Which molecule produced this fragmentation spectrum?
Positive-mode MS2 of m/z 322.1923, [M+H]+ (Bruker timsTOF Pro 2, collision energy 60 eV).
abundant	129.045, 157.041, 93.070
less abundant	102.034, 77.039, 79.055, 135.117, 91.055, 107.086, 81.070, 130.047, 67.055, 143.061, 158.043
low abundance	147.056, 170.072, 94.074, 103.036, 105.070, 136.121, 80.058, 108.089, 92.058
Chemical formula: C20H23N3O
Molecular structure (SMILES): c12cccc(C(=O)N(C)C3C4CC5CC(C4)CC3C5)c1nccn2
What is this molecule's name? N-(adamantan-2-yl)-N-methylquinoxaline-5-carboxamide
